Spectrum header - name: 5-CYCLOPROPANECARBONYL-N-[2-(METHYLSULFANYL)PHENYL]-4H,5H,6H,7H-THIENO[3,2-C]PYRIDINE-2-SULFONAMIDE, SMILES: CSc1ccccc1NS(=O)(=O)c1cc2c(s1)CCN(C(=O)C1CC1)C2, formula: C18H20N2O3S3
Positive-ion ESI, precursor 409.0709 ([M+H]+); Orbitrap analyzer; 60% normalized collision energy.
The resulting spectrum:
>30%: [139.0446 124.0211]
5-30%: [106.0647 69.0331 109.0444]
<5%: [138.0368 94.0648]
